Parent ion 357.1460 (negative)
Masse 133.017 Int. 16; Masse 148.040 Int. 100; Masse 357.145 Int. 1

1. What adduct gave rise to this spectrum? [M-H]-
2. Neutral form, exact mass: 358.1529
3. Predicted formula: C19H22N2O5
4. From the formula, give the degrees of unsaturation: 10
5. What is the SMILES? O=C(COc1ccc(C#N)cc1OC)N1C(C(=O)O)CC2CCCCC21
6. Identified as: 1-[2-(4-cyano-2-methoxyphenoxy)acetyl]-octahydro-1H-indole-2-carboxylic acid
7. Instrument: Bruker timsTOF Pro 2
8. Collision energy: 20 eV
9. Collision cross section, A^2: 188.1
